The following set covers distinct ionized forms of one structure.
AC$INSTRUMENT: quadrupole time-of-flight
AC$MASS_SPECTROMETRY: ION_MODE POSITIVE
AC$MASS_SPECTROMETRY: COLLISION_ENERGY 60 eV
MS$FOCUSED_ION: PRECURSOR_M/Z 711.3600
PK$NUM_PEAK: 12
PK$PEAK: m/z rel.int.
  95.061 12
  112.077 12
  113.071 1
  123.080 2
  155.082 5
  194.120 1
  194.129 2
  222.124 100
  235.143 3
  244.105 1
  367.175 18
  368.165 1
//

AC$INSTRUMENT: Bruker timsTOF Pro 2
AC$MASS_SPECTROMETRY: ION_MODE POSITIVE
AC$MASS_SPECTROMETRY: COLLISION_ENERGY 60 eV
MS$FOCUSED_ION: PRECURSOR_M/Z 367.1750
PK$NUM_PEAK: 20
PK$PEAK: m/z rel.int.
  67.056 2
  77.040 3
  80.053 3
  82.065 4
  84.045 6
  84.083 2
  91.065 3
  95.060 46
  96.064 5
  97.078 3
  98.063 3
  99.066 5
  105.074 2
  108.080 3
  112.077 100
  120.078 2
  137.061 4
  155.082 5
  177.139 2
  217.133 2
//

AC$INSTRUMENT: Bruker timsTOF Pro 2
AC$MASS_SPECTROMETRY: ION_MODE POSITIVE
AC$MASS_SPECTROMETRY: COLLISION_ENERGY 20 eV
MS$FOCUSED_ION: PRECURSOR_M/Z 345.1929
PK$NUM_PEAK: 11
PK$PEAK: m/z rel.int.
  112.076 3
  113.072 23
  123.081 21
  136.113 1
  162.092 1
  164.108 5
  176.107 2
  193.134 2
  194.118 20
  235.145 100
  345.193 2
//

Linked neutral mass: 344.1854 from 711.3600 as [2M+Na]+; 344.1858 from 367.1750 as [M+Na]+; 344.1856 from 345.1929 as [M+H]+
Formula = C18H24N4O3
Fragments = from the [2M+Na]+ precursor, 367.175 C18H24N4NaO3+, 222.124 C11H16N3O2+, 155.082 C7H11N2O2+, 112.077 C6H10NO+, 95.061 C5H7N2+
Smiles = CC1OCCN(Cc2noc3c2CCCC3)C1c1nc(C2CC2)no1
